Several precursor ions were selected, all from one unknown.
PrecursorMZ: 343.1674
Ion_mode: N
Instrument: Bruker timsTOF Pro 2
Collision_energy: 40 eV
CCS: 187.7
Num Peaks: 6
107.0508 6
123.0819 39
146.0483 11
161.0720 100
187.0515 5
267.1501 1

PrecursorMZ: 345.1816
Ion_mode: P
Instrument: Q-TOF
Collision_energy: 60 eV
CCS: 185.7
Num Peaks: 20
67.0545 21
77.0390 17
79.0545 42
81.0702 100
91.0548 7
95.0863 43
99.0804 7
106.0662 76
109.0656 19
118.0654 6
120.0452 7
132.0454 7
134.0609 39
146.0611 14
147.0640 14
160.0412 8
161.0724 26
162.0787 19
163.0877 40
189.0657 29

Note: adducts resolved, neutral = 344.1747 from 343.1674 as [M-H]-; 344.1743 from 345.1816 as [M+H]+.
Neutral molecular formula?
C19H24N2O4
Assigned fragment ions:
from the [M-H]- precursor, 187.0515 C10H7N2O2-; 161.0720 C9H9N2O-; 146.0483 C8H6N2O-; 123.0819 C8H11O-; 107.0508 C7H7O-
Please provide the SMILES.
COC(=O)CC1(CC(=O)Nc2cccc3c2CN(C)C3=O)CCCC1
Exam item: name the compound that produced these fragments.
methyl 2-(1-{[(2-methyl-1-oxo-2,3-dihydro-1H-isoindol-4-yl)carbamoyl]methyl}cyclopentyl)acetate
